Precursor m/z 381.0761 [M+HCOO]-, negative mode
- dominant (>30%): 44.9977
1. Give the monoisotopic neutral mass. 336.0780
2. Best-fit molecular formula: C15H16N2O5S
3. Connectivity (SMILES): CC(=O)N1CCN(S(=O)(=O)c2ccc3oc(=O)ccc3c2)CC1
4. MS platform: Orbitrap ID-X
5. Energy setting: 60% (normalized)
